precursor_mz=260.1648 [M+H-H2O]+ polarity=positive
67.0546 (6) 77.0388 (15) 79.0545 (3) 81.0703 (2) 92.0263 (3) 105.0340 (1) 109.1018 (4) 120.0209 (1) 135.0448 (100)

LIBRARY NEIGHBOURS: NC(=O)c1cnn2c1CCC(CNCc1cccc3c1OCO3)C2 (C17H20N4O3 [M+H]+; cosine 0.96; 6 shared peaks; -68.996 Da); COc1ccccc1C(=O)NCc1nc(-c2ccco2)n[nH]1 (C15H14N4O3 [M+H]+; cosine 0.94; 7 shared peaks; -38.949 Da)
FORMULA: C16H23NO3
PRECURSOR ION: C16H22NO2+
FRAGMENTS: 135.0448 C8H7O2+; 109.1018 C8H13+; 79.0545 C6H7+; 77.0388 C6H5+; 67.0546 C5H7+
DIAGNOSTIC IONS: 135.0448 = methylenedioxybenzyl or methoxybenzoyl, 77.0388 = phenyl
SMILES: COc1ccccc1C(=O)NCC1(O)CCCCCC1
INSTRUMENT: Bruker timsTOF Pro 2
COLLISION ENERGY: 40 eV
CCS: 161.7
